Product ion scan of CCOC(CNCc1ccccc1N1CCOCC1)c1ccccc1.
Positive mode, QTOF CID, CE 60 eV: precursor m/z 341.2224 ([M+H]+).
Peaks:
91.055  451;
117.058  311;
118.066  999;
120.081  448;
131.074  393;
132.081  277;
146.097  467;
148.113  518
CCS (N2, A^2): 181.5
